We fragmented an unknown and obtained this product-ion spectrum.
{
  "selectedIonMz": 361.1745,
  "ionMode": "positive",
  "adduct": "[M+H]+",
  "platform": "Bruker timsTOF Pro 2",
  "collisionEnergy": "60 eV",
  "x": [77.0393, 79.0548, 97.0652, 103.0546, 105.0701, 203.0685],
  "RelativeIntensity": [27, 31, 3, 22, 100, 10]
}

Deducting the [M+H]+ adduct from the precursor gives 361.1745 - 1.0073 = 360.1672 Da.
How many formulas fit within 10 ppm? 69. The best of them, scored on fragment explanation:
C12H21FN8O4 +0.7 ppm, 100%
C17H23F3N2O3 +3.2 ppm, 100%
C19H24N2O5 -3.6 ppm, 100%
C15H20N8O3 +3.9 ppm, 100%
No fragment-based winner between C17H23F3N2O3 and C19H24N2O5; C17H23F3N2O3 is assigned (+3.2 ppm, RDBE 6).
Key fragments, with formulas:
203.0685 C10H10F3O+, loss of C7H14N2O2
105.0701 C8H9+, loss of C9H15F3N2O3
103.0546 C8H7+, loss of C9H17F3N2O3
This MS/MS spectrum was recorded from C(Oc1cc(C)ccc1CNC(=O)C1(CN)CCOCC1)C(F)(F)F, which has the formula C17H23F3N2O3.
